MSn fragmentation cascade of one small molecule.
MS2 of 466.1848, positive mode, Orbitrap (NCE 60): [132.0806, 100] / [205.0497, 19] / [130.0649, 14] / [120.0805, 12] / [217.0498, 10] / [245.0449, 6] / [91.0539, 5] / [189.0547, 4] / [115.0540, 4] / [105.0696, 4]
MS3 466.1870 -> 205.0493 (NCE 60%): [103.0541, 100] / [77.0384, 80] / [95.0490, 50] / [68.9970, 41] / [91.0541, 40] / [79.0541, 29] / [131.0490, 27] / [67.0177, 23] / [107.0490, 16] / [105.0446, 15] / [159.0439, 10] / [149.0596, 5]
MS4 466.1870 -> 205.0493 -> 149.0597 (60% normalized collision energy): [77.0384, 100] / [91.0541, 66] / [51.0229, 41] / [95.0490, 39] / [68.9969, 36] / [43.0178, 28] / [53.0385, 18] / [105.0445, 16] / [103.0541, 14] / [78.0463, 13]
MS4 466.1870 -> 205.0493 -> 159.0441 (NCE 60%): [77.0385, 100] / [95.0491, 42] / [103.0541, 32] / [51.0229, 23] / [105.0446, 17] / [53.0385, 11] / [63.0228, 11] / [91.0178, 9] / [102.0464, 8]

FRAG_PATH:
C26H28NO7+ -(C15H19NO3)-> C11H9O4+ -(C2O2)-> C9H9O2+
C26H28NO7+ -(C15H19NO3)-> C11H9O4+ -(CH2O2)-> C10H7O2+
Which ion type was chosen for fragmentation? [M+H]+. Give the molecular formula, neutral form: C26H27NO7. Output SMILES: Cc1cc(=O)oc2c3c(cc(OCC(=O)NC(Cc4ccccc4)C(=O)O)c12)OC(C)(C)CC3.
